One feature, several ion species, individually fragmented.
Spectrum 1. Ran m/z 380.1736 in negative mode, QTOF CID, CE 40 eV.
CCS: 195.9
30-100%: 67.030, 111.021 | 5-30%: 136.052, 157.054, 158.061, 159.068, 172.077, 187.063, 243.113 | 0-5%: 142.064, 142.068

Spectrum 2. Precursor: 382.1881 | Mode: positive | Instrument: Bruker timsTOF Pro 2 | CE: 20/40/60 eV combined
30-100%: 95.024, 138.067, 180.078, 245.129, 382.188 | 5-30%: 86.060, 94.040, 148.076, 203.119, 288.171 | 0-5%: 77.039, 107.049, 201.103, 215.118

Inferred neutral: 381.1809 from 380.1736 as [M-H]-; 381.1808 from 382.1881 as [M+H]+
Formula: C20H23N5O3
Fragments: from the [M+H]+ precursor, 245.129 C14H17N2O2+; 203.119 C12H15N2O+; 180.078 C8H10N3O2+; 138.067 C6H8N3O+; 95.024 C4H3N2O+
Smiles: COc1cccc(-n2nc(C)c(C3COCCN3C(=O)c3cc[nH]n3)c2C)c1
